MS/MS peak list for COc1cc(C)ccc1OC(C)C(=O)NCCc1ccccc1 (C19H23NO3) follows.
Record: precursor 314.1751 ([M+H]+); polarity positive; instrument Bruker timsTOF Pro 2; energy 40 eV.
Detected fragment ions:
Big peaks, above 30% of base peak: 105.0702	104.0625
Mid-size peaks, 5-30%: 136.0525	107.0494	138.0678	86.0602	165.0914	131.0860	91.0545	148.1125	123.0445	109.0651	135.0806	150.0679	79.0542	135.0443
CCS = 176.1
